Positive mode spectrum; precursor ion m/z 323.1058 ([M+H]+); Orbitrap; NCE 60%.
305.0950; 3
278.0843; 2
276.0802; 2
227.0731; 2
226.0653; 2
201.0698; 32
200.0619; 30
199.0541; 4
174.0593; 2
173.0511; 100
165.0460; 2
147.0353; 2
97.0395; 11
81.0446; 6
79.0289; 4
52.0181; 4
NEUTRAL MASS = 322.0978
FORMULA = C16H11FN6O
PRECURSOR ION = C16H12FN6O+
CLASS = Diazanaphthalenes / Benzodiazines
SMILES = n1ccncc1C(=O)NNc1nc2cc(F)ccc2n2cccc12
